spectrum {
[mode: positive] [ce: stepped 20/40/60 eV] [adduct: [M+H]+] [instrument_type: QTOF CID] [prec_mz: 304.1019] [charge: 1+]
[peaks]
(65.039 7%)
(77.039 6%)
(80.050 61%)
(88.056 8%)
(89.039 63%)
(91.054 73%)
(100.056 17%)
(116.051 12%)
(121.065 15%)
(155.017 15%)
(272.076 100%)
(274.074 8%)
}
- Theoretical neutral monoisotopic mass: 303.0941
- Give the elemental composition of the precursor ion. C13H19FNO4S+
- Can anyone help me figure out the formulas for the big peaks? 272.076 C12H15FNO3S+; 91.054 C7H7+; 89.039 C7H5+
- What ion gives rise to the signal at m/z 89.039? C7H5+
- Neutral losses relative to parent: CH4O (methanol) to 272.076
- Which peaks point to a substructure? 91.054 = benzyl/tropylium; 77.039 = phenyl
- Identify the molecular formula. C13H18FNO4S
- Ring/double-bond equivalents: 5
- Functional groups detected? alcohol; methoxy; sulfonamide; benzene ring; pyrrolidine
- In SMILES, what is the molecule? COCc1cccc(S(=O)(=O)N2CC(F)CC2CO)c1
